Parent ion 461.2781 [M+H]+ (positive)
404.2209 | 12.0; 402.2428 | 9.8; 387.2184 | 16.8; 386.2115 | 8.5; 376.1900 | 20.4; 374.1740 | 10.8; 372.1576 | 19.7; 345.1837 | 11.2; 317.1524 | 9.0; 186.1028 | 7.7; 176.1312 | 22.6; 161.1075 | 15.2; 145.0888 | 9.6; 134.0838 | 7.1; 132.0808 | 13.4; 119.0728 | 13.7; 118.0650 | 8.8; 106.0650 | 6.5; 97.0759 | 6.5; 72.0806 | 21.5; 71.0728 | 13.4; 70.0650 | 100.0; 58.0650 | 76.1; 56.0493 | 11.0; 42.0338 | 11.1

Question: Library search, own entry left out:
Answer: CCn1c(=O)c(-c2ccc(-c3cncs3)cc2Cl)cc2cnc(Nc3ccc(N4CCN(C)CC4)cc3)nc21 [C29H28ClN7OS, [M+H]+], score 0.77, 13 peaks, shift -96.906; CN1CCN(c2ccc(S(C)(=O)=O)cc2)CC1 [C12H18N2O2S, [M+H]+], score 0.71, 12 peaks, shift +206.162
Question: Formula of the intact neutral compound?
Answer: C25H32N8O
Question: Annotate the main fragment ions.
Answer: 176.1312 C11H16N2+, 70.0650 C4H8N+, 58.0650 C3H8N+
Question: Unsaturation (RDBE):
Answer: 14
Question: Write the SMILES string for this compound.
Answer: CNC(=O)c1nn(C)c2c1C(C)(C)Cc1cnc(Nc3ccc(N4CCN(C)CC4)cc3)nc1-2
Question: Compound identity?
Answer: Milciclib
Question: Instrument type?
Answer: Orbitrap ID-X
Question: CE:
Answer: 60% (normalized)
